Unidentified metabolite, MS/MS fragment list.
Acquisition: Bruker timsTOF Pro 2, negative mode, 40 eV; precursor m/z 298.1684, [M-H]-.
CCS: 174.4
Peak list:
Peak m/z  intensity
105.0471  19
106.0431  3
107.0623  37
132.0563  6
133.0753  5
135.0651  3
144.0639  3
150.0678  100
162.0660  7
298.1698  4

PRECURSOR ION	C16H20N5O-
FRAGMENTS	150.0678 C7H8N3O-, 107.0623 C6H7N2-, 105.0471 C6H5N2-
FORMULA	C16H21N5O
GROUPS	amide, piperidine, pyrazole
SMILES	Cn1nccc1C1CCCN(C(=O)c2n[nH]c3c2CCC3)C1
